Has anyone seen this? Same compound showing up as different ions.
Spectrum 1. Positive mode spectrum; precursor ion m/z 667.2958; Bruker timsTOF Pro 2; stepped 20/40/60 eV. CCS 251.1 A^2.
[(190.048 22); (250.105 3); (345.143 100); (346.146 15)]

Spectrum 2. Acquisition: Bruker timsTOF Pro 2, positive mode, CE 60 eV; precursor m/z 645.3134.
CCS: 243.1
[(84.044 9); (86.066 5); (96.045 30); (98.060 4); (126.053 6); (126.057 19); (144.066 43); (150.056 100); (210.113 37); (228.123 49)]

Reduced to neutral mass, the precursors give 322.1533 from 667.2958 as [2M+Na]+; 322.1531 from 645.3134 as [2M+H]+.
formula	C16H22N2O5
fragments	from the [2M+Na]+ precursor, 345.143 C16H22N2NaO5+; 250.105 C11H17NNaO4+; 190.048 C8H9NNaO3+
smiles	O=C(O)CCN(C(=O)CCn1ccccc1=O)C1CCOCC1
